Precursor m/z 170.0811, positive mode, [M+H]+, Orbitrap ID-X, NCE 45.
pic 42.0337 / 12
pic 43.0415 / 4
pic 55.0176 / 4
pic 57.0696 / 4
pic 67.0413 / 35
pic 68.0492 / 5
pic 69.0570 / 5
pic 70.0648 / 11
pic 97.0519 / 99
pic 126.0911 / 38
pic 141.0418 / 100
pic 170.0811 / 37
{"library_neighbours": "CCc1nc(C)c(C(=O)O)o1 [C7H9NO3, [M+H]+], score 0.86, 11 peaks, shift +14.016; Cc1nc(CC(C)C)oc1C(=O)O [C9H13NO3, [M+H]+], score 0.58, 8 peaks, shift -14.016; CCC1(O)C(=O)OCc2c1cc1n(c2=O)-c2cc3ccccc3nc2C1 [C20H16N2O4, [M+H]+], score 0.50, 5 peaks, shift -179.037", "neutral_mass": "169.0739", "formula": "C8H11NO3", "smiles": "C(CC)c1nc(C)c(C(=O)O)o1", "name": "4-methyl-2-propyl-1,3-oxazole-5-carboxylic acid"}
